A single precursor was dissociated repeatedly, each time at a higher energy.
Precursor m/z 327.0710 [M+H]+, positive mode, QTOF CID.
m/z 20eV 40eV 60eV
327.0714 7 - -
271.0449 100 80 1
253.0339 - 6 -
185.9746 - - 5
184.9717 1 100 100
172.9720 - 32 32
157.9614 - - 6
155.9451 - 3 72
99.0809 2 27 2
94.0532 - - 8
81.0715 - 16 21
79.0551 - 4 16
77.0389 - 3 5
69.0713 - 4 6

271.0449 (C11H16BrN2O+) dominates at low energy and 184.9717 (C6H6BrN2+) at high energy.
Question: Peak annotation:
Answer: 271.0449 C11H16BrN2O+, 184.9717 C6H6BrN2+, 172.9720 C5H6BrN2+, 155.9451 C5H3BrN+, 99.0809 C6H11O+, 81.0715 C6H9+, 79.0551 C6H7+
Question: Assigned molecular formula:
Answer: C14H19BrN2O2
Question: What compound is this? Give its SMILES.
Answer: CCC(=O)N(CC1CCOCC1)c1ccc(Br)cn1
